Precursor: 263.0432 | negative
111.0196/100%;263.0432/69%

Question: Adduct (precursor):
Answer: [M+Cl]-
Question: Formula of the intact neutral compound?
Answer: C9H12N2O5
Question: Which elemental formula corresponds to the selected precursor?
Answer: C9H12ClN2O5-
Question: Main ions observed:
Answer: 111.0196 C4H3N2O2-
Question: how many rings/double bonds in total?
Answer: 5
Question: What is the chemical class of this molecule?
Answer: Pyrimidine 2-deoxyribonucleosides
Question: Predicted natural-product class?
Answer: Carbohydrates > Nucleosides > Pyrimidine nucleos(t)ides
Question: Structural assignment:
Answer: O=c1ccn(C2CC(O)C(CO)O2)c(=O)[nH]1
Question: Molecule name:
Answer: 2'-DEOXYURIDINE
Question: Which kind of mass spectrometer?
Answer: Orbitrap ID-X
Question: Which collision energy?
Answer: NCE 15%
